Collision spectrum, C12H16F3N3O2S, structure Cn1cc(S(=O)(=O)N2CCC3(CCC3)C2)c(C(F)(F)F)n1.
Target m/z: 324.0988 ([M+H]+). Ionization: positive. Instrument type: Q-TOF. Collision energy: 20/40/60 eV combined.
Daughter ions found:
95.086 (7) [C7H11+] 146.029 (9) 149.033 (5) [C5H4F3N2+] 170.003 (3) [C5H4N3O2S+] 212.995 (100) [C5H4F3N2O2S+] 222.015 (14) 242.021 (46) [C6H7F3N3O2S+] 324.100 (10) [C12H17F3N3O2S+]
Collision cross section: 163.5
